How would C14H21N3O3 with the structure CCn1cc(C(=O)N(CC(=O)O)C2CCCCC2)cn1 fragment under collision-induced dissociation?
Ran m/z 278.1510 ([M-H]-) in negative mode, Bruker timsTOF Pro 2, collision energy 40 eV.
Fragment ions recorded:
65.999,0.09 <C3NO->
94.017,0.04 <C4H2N2O->
95.063,0.47 <C5H7N2->
97.041,0.75 <C4H5N2O->
122.036,0.21 <C5H4N3O->
125.072,1.00 <C6H9N2O->
179.118,0.89
191.118,0.24 <C11H15N2O->
204.112,0.17
206.130,0.98 <C11H16N3O->
207.151,0.72
234.166,0.15
Ion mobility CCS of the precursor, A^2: 172.3
